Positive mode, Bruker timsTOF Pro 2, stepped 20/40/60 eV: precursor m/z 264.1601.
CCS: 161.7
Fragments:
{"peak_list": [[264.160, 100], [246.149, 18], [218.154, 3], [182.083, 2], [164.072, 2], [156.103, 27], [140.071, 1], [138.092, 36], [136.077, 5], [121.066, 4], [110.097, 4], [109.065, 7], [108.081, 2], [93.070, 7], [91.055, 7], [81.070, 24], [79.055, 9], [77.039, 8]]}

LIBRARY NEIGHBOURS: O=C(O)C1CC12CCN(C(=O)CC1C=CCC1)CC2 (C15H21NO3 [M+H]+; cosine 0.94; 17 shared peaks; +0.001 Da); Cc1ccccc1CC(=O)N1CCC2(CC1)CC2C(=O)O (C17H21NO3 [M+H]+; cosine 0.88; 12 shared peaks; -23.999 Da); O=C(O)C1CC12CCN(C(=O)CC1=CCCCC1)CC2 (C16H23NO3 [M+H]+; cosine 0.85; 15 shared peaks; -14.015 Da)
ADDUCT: [M+H]+
NEUTRAL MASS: 263.1521
FORMULA: C15H21NO3
SMILES: O=C(O)C1CC12CCN(C(=O)C1CC=CCC1)CC2
NAME: 6-(cyclohex-3-ene-1-carbonyl)-6-azaspiro[2.5]octane-1-carboxylic acid
